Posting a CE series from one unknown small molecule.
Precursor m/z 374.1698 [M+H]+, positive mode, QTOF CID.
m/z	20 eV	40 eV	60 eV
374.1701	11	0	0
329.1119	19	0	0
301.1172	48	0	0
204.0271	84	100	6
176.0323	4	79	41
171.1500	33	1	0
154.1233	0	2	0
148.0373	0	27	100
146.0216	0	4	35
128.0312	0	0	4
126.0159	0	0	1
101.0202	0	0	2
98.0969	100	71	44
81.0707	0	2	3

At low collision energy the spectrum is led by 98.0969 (C6H12N+); at high energy, 148.0373 (C6H5F3N+) takes over.
Base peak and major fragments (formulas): 329.1119 C15H16F3N2O3+; 301.1172 C14H16F3N2O2+; 204.0271 C8H5F3NO2+; 176.0323 C7H5F3NO+; 171.1500 C9H19N2O+; 148.0373 C6H5F3N+; 146.0216 C6H3F3N+; 98.0969 C6H12N+. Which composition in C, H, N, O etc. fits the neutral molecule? C17H22F3N3O3. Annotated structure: CCNC(=O)C1(NC(=O)Cn2cccc(C(F)(F)F)c2=O)CCCCC1.
